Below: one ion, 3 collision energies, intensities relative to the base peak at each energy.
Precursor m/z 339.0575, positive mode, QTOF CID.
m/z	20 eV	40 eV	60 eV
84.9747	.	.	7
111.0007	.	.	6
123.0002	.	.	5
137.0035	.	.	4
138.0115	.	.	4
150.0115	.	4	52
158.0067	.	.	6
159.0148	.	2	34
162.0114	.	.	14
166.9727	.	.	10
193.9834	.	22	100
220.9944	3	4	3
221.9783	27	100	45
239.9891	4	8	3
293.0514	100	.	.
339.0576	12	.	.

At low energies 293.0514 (C14H14ClN2OS+) dominates the spectrum; 193.9834 (C9H5ClNS+) does so at high energies.
adduct: [M+H]+
formula: C15H15ClN2O3S
smiles: C(C)(CC)(NC(=O)c1csc(-c2ccccc2Cl)n1)C(=O)O
